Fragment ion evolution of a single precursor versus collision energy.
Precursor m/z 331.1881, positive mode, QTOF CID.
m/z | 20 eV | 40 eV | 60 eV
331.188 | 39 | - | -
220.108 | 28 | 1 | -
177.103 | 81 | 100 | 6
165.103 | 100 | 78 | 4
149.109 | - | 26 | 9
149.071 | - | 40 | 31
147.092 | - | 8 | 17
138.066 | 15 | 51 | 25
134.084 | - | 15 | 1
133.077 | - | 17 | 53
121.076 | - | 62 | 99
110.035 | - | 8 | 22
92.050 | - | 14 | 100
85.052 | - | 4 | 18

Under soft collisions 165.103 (C9H13N2O+) leads; under hard collisions 92.050 (C6H6N+) leads.
By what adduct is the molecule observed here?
[M+H]+
Can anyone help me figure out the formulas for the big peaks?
220.108 C11H14N3O2+, 177.103 C10H13N2O+, 165.103 C9H13N2O+, 149.109 C9H13N2+, 149.071 C8H9N2O+, 147.092 C9H11N2+, 138.066 C6H8N3O+, 134.084 C8H10N2+
Suggest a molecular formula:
C16H22N6O2
SMILES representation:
CCn1cc(NC(=O)NCc2cccnc2N2CCOCC2)cn1
Proposed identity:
3-(1-ethyl-1H-pyrazol-4-yl)-1-{[2-(morpholin-4-yl)pyridin-3-yl]methyl}urea
